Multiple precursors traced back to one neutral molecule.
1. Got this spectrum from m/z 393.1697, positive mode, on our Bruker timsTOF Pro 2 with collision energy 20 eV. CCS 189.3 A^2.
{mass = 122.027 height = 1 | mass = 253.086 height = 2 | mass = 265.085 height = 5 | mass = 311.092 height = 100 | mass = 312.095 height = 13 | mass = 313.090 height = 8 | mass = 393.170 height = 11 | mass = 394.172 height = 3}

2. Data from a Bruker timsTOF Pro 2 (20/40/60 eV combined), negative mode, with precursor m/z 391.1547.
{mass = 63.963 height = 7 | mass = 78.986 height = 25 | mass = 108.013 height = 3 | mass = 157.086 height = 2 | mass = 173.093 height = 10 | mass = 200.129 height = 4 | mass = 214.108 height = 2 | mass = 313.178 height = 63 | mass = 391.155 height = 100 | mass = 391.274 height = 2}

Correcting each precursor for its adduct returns 392.1624 from 393.1697 as [M+H]+, 392.1620 from 391.1547 as [M-H]-.
1. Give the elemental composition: C16H28N2O7S
2. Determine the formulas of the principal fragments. from the [M+H]+ precursor, 311.092 C10H19N2O7S+; 265.085 C9H17N2O5S+
3. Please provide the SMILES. CS(=O)(=O)N(CC(=O)O)CC1CN(C(=O)COC2CCCCC2)CCO1
